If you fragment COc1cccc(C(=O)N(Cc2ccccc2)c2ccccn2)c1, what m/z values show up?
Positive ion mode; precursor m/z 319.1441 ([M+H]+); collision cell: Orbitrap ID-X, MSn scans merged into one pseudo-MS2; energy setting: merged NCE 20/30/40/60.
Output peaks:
	319.1443[23]
	225.0910[34]
	210.0675[24]
	209.0840[9]
	194.0726[18]
	193.0647[10]
	181.0647[12]
	165.0698[28]
	152.0619[8]
	135.0439[10]
	125.0594[8]
	121.0394[11]
	96.0442[7]
	95.0490[6]
	92.0255[11]
	91.0540[100]
	78.0337[6]
	77.0384[9]
	65.0385[43]
